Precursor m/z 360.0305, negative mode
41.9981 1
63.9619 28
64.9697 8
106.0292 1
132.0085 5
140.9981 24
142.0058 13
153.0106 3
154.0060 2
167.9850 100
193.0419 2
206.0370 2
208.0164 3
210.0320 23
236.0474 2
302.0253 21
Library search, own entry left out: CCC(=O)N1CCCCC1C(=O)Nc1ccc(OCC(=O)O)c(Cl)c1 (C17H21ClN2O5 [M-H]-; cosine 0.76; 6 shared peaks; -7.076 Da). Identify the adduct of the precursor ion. [M-H]-. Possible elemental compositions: C14H16ClNO6S (-2.5 ppm), C11H10F2N5O5P (-2.7 ppm), C12H10ClF2N5O4 (-3.2 ppm); 74 CHNOPSFCl formulas within 5 ppm. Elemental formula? C14H16ClNO6S. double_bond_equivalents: 7. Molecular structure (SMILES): O=C(O)COc1ccc(NC(=O)CC2CCS(=O)(=O)C2)cc1Cl. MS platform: Orbitrap ID-X. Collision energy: NCE 60.
